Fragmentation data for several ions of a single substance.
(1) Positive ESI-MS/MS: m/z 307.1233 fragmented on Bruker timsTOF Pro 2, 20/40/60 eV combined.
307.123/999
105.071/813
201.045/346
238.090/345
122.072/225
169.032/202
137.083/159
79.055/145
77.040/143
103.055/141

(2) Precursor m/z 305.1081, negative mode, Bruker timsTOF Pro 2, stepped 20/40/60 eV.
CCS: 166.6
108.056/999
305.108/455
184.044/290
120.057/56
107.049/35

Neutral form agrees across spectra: 306.1160 from 307.1233 as [M+H]+; 306.1154 from 305.1081 as [M-H]-.
What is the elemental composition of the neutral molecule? C14H18N4O2S
Peak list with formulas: from the [M+H]+ precursor, 238.090 C12H16NO2S+, 169.032 C8H9O2S+, 137.083 C6H9N4+, 122.072 C6H8N3+, 105.071 C8H9+
Propose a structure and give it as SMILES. Cc1ccc(S(=O)(=O)N2CCCC2c2ncn[nH]2)c(C)c1
What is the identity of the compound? 5-[(2S)-1-(2,4-dimethylbenzenesulfonyl)pyrrolidin-2-yl]-1H-1,2,4-triazole
